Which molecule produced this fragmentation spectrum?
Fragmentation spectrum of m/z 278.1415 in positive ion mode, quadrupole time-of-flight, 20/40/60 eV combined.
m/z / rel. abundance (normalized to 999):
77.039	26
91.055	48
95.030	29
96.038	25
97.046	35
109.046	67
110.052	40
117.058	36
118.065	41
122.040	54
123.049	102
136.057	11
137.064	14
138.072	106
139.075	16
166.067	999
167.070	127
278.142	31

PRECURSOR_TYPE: [M+H]+. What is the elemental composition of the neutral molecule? C13H16FN5O. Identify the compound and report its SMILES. CN(C)c1ccc(C(=O)NCc2nncn2C)cc1F.
